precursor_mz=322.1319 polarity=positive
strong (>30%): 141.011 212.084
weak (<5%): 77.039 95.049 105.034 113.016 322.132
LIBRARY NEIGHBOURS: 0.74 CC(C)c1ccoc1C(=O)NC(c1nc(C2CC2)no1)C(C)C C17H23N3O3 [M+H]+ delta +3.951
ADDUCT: [M+H]+
CANDIDATE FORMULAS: C16H20ClN3O2 (+0.7 ppm), C12H18F3N5S (+3.5 ppm), C14H19N5O2S (-4.1 ppm), C11H20ClF4N3O (+4.7 ppm); 22 CHNOPSFCl formulas within 5 ppm
FORMULA: C16H20ClN3O2
FRAGMENTS: 212.084 C11H15ClNO+, 141.011 C7H6ClO+, 95.049 C6H7O+
SMILES: CC(C)C(NCc1cccc(O)c1Cl)c1nc(C2CC2)no1
NAME: 2-chloro-3-({[1-(3-cyclopropyl-1,2,4-oxadiazol-5-yl)-2-methylpropyl]amino}methyl)phenol
INSTRUMENT: Orbitrap ID-X
COLLISION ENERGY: NCE 15/20/60 merged
